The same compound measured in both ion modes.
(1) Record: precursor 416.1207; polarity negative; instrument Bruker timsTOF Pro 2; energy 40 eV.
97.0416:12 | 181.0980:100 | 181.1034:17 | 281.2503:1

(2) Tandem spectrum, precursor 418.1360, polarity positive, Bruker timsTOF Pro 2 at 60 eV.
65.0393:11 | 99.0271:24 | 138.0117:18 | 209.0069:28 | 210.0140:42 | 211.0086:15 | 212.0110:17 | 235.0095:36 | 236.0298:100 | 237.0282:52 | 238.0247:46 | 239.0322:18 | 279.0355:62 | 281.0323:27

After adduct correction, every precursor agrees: 417.1280 from 416.1207 as [M-H]-; 417.1287 from 418.1360 as [M+H]+.
Molecular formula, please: C21H24ClN3O2S. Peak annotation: from the [M-H]- precursor, 181.0980 C9H13N2O2-; 97.0416 C4H5N2O-. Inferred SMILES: O=C(NC(C)c1sc(-c2ccc(Cl)cc2)nc1C)N(CC#C)CC1CCCO1. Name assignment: 1-{1-[2-(4-chlorophenyl)-4-methyl-1,3-thiazol-5-yl]ethyl}-3-[(oxolan-2-yl)methyl]-3-(prop-2-yn-1-yl)urea.
